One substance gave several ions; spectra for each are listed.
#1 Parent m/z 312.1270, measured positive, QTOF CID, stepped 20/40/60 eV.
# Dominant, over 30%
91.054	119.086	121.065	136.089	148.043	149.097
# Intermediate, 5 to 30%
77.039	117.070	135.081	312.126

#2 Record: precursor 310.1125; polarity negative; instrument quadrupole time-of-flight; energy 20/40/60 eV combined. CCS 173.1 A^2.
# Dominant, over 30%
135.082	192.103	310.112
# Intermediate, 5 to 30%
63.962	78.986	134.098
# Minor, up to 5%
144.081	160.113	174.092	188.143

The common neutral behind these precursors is 311.1197 from 312.1270 as [M+H]+, 311.1198 from 310.1125 as [M-H]-.
Q: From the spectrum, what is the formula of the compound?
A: C15H21NO4S
Q: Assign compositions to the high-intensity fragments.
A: from the [M+H]+ precursor, 149.097 C10H13O+, 148.043 C5H10NO2S+, 136.089 C9H12O+, 119.086 C9H11+, 91.054 C7H7+
Q: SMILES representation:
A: c1(C)cc(C)cc(C)c1OCC(=O)NC1CCS(=O)(=O)C1
